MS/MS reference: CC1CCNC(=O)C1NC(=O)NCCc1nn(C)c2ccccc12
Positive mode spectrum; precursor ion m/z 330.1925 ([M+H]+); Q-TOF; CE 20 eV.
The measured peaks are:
84.082 84 C5H10N+
129.103 999 C6H13N2O+
159.092 41 C10H11N2+
176.119 73 C10H14N3+
202.098 352 C11H12N3O+
312.183 90 C17H22N5O+
330.193 57 C17H24N5O2+
